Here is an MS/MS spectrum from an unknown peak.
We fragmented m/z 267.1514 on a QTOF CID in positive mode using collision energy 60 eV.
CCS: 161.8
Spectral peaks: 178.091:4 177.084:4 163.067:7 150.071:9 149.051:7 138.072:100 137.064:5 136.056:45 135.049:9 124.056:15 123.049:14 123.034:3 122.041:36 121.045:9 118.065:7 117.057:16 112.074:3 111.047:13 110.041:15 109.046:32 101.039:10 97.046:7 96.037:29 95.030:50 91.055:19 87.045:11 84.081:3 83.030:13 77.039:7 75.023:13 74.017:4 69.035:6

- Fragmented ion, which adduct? [M+H]+
- Based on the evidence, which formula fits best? C14H19FN2O2
- Any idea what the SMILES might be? O=C(O)CCCN1CCN(c2ccc(F)cc2)CC1
